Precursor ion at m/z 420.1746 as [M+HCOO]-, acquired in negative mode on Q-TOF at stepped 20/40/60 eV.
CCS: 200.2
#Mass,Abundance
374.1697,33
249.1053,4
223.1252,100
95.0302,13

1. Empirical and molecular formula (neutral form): C20H23F2N3O2
2. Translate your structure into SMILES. CCCC(NC(=O)NCc1ccc(F)cc1)C(=O)NCc1ccc(F)cc1
3. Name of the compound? N-[(4-fluorophenyl)methyl]-2-({[(4-fluorophenyl)methyl]carbamoyl}amino)pentanamide
